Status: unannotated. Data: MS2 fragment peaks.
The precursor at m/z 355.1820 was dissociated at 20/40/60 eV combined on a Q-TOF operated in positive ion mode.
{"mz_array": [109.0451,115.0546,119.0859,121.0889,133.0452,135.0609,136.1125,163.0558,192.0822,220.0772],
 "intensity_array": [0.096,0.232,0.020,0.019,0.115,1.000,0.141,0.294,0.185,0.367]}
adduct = [M+H]+
neutral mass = 354.1744
formula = C21H23FN2O2
name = 2-{[1-(4-fluorophenyl)cyclopropyl]formamido}-N-(2,4,6-trimethylphenyl)acetamide
smiles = Cc1cc(C)c(NC(=O)CNC(=O)C2(c3ccc(F)cc3)CC2)c(C)c1
